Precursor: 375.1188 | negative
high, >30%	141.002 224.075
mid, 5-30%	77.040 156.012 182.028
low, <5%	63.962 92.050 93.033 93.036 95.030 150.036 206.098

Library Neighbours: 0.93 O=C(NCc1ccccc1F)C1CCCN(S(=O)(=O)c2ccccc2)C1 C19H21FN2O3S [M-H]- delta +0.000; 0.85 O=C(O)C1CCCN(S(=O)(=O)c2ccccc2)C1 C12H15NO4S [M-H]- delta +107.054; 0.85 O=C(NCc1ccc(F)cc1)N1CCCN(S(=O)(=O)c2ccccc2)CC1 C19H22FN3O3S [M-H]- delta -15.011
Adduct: [M-H]-
Neutral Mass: 376.1257
Formula: C19H21FN2O3S
Fragments: 224.075 C11H14NO2S-, 182.028 C8H8NO2S-, 156.012 C6H6NO2S-, 141.002 C6H5O2S-, 77.040 C6H5-, 63.962 O2S-
Rdbe: 10
Groups: amide; sulfonamide; benzene ring; piperidine; aryl fluoride
Smiles: c1ccc(CNC(=O)C2CCCN(S(=O)(=O)c3ccccc3)C2)cc1F
Instrument: Bruker timsTOF Pro 2
Collision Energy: 40 eV
Ccs: 186.8
